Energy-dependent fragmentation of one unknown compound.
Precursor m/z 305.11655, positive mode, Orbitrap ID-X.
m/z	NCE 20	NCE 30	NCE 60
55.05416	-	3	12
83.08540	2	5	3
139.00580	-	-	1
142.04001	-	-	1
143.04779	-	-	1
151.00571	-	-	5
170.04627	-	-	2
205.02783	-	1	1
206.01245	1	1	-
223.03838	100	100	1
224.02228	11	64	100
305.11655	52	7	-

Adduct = [M+H]+
Fragments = 223.03838 C9H8ClN4O+, 55.05416 C4H7+
Formula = C15H17ClN4O
Smiles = C1CCC(NC(=O)c2ncn(-c3ccc(Cl)cc3)n2)CC1
